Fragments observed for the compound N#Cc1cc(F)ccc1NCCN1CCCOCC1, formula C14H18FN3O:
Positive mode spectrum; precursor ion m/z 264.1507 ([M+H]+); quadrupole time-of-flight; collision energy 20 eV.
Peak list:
strong (>30%): 264.1510 [C14H19FN3O+] 128.1075 [C7H14NO+]
medium (5-30%): 163.0670 [C9H8FN2+] 100.0763 [C5H10NO+]
weak (<5%): 102.0918 [C5H12NO+] 86.0970 [C5H12N+]
